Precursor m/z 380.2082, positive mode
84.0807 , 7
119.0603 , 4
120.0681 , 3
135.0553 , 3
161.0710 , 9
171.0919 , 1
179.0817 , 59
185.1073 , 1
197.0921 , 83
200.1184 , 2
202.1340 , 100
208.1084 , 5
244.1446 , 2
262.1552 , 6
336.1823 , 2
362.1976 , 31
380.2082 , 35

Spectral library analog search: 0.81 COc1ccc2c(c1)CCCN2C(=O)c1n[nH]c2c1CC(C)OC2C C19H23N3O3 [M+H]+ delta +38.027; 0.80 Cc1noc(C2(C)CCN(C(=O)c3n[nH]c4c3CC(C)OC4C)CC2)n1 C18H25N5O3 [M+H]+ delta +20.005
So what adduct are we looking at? [M+H]+
Molecular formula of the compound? C21H25N5O2
State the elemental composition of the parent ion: C21H26N5O2+
Interpreted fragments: 362.1976 C21H24N5O+; 202.1340 C12H16N3+; 179.0817 C9H11N2O2+; 161.0710 C9H9N2O+; 84.0807 C5H10N+
Inferred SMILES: CC1Cc2c(C(=O)N3CCC(c4c[nH]c5ncccc45)CC3)n[nH]c2C(C)O1
MS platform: Orbitrap ID-X
Energy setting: NCE 30%
